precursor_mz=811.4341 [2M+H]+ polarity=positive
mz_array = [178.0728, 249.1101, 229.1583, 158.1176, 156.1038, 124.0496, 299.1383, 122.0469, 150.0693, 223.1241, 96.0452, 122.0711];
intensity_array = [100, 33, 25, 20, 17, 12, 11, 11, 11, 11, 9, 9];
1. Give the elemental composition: C18H27N7O4
2. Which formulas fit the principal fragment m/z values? 249.1101 C10H13N6O2+, 178.0728 C7H8N5O+, 158.1176 C8H16NO2+
3. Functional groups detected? ester, amide, piperidine
4. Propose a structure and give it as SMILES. CCOC(=O)C1CCN(C(=O)CN(C)C(=O)C2=C(C)N(C)c3nnnn3C2)CC1
5. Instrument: Bruker timsTOF Pro 2
6. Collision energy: 60 eV
7. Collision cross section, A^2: 269.1
